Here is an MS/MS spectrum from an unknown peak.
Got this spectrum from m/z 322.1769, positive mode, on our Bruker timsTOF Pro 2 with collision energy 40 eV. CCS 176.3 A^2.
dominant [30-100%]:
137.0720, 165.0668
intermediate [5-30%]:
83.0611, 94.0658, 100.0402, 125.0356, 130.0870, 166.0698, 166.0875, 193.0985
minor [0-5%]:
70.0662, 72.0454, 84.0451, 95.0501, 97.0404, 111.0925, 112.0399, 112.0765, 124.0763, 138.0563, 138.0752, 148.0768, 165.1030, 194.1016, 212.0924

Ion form [M+H]+; neutral M computed as 322.1769 - 1.0073 = 321.1696.
25 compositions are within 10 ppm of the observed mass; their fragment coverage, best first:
C16H23N3O4 +2.4 ppm, 92%
C9H20FN9O3 +7.2 ppm, 55%
C10H24N7O3P +5.6 ppm, 52%
C9H23N9O2S +0.3 ppm, 50%
best_formula=C16H23N3O4 ppm_error=+2.4 rdbe=7
How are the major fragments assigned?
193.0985 C10H13N2O2+, loss of C6H11NO2
166.0875 C9H12NO2+, loss of C7H12N2O2
165.0668 C8H9N2O2+, loss of C8H15NO2
137.0720 C7H9N2O+, loss of C9H15NO3
130.0870 C6H12NO2+, loss of C10H12N2O2
125.0356 C5H5N2O2+, loss of C11H19NO2
100.0402 C4H6NO2+, loss of C12H18N2O2
94.0658 C6H8N+, loss of C10H16N2O4
83.0611 C4H7N2+, loss of C12H17NO4
Annotated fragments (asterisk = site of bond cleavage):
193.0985 *C(=O)CCc1nc(C2CCCC2)no1
166.0875 *CCC(=O)N1CCCC1CC(*)=O
137.0720 *c1nc(C2CCCC2)no1
130.0870 *N1CCCC1CC(=O)O
Structure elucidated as OC(=O)CC1CCCN1C(=O)CCc1nc(C2CCCC2)no1; its formula is C16H23N3O4.
